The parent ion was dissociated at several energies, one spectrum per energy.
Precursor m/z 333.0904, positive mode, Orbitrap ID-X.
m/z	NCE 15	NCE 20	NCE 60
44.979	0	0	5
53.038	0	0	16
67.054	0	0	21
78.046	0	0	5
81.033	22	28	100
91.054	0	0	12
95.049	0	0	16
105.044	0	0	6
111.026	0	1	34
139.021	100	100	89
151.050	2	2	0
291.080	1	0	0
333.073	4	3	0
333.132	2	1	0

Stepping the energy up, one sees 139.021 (C7H7OS+) lose its lead to 81.033 (C5H5O+).
Which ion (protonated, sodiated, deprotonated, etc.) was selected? [M+H]+. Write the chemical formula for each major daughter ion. 139.021 C7H7OS+; 111.026 C6H7S+; 91.054 C7H7+; 81.033 C5H5O+; 53.038 C4H5+. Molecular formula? C16H16N2O4S. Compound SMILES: Cc1ccc(S(=O)(=O)c2nc(C)oc2NCc2ccco2)cc1.
